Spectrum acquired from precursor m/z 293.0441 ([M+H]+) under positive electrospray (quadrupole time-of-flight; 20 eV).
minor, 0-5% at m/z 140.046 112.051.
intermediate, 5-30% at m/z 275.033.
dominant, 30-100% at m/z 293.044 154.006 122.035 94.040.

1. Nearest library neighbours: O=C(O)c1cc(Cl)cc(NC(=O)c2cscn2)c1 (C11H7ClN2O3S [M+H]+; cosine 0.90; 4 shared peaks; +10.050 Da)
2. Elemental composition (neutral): C12H9ClN4O3
3. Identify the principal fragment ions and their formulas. 275.033 C12H8ClN4O2+; 154.006 C7H5ClNO+; 122.035 C5H4N3O+; 94.040 C4H4N3+
4. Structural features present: carboxylic acid, amide, benzene ring, aryl chloride
5. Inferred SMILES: c1c(Cl)cc(NC(=O)c2nccnc2N)cc1C(=O)O
